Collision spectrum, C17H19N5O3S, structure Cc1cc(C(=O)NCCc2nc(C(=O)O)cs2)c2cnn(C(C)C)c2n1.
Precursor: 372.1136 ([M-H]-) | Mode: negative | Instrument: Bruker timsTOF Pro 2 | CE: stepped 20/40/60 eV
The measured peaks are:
strong (>30%): 300.1296 328.1243 213.1150 241.1111
medium (5-30%): 217.1100 171.0676 372.1141 170.0596 174.1034
weak (<5%): 287.0975 294.1363
Ion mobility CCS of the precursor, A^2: 195.1
